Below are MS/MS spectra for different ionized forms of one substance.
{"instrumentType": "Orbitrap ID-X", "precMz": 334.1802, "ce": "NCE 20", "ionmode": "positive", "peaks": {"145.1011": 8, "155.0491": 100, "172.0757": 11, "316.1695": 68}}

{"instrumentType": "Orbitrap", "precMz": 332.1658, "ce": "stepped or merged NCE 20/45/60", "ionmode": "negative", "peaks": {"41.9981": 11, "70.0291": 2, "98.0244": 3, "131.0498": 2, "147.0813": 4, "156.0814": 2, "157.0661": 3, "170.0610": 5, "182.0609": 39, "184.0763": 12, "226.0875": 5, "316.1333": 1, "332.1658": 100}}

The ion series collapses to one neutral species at 333.1729 from 334.1802 as [M+H]+; 333.1731 from 332.1658 as [M-H]-.
1. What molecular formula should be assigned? C22H23NO2
2. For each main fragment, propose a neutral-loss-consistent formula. from the [M+H]+ precursor, 316.1695 C22H22NO+, 172.0757 C11H10NO+, 155.0491 C11H7O+, 145.1011 C11H13+
3. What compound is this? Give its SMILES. CC(O)(CCc1ccccc1)CNC(=O)c1cccc2ccccc12
